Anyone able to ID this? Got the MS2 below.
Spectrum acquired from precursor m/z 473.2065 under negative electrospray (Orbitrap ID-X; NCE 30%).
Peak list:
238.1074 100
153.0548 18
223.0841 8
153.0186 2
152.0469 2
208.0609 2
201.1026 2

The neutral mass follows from [M-H]- as 473.2065 + 1.0073 = 474.2138 Da.
107 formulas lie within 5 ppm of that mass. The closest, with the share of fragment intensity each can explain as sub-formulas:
C21H27FN8O4 -0.3 ppm, 100%
C23H30F4N2O4 -0.8 ppm, 100%
C28H30N2O5 -3.6 ppm, 100%
Tied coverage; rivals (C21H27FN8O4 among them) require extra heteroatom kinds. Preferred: C28H30N2O5, -3.6 ppm, RDBE 15.
Explained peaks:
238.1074 C12H16NO4-, loss of C16H13NO
223.0841 C11H13NO4-, loss of C17H16NO
153.0548 C8H9O3-, loss of C20H20N2O2
Substructures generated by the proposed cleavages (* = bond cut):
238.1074 *N(CC)C(=O)c1cc(OC)c(OC)c(OC)c1
What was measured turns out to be CCN(C(=O)c1cc(OC)c(OC)c(OC)c1)C(c1ccc(OC)cc1)c1c[nH]c2ccccc12, i.e. C28H30N2O5.
